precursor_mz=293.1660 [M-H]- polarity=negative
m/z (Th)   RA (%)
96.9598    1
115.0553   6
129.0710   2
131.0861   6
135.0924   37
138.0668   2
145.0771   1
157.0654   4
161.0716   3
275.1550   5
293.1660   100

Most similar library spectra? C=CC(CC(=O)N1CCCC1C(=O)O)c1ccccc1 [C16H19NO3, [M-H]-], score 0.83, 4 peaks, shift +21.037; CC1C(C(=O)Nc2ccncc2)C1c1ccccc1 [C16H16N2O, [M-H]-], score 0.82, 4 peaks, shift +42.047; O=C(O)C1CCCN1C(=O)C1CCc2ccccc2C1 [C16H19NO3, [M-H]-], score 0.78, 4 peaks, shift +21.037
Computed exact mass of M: 294.1732
Candidate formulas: C19H22N2O (+0.2 ppm), C9H20F2N8O (+1.6 ppm), C16H23FN2O2 (-3.7 ppm), C14H22F4N2 (+4.6 ppm); 6 CHNOPSFCl formulas within 5 ppm
Formula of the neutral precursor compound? C19H22N2O
Product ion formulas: 135.0924 C8H11N2-, 131.0861 C10H11-, 115.0553 C9H7-
2D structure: Cc1cc(C)c(NC(=O)C2CC2c2ccccc2C)c(C)n1
Instrument: Orbitrap ID-X
Which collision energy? stepped or merged NCE 20/45/60
